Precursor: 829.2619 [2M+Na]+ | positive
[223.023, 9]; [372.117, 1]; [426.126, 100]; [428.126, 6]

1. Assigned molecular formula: C20H22FN3O3S
2. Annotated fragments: 426.126 C20H22FN3NaO3S+
3. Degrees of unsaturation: 11
4. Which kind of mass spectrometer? Bruker timsTOF Pro 2
5. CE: 20/40/60 eV combined
6. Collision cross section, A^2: 277.7
